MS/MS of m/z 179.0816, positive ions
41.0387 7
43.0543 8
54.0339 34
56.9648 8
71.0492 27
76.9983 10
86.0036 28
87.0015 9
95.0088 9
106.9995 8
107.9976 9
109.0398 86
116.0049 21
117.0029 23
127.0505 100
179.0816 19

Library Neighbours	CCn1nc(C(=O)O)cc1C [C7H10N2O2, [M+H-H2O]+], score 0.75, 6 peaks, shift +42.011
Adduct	[M+H-H2O]+
Formula	C9H12N2O3
Fragments	127.0505 C5H7N2O2+, 109.0398 C5H5N2O+, 71.0492 C4H7O+, 43.0543 C3H7+, 41.0387 C3H5+
Smiles	Cn1nc(C(=O)O)cc1C1CCCO1
Instrument	Orbitrap ID-X
Collision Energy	stepped or merged NCE 20/45/60
